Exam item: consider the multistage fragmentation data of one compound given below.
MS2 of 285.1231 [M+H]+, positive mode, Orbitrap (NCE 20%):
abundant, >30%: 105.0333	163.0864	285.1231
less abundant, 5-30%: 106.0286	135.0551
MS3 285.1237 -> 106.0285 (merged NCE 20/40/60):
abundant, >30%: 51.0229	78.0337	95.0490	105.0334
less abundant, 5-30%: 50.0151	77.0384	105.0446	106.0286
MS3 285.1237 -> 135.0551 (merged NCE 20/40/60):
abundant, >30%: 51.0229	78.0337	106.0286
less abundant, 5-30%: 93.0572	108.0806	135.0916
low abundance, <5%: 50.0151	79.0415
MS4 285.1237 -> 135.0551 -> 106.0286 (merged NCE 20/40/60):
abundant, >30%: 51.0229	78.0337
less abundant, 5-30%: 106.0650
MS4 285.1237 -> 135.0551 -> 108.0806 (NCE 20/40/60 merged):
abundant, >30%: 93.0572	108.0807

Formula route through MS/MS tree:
C16H17N2O3+ -(C10H13NO2)-> C6H4NO+
C16H17N2O3+ -(C9H10O2)-> C7H7N2O+ -(CH3N)-> C6H4NO+
Q: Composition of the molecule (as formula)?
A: C16H16N2O3
Q: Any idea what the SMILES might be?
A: O=C(NCCCOC(=O)c1ccccc1)c1ccncc1
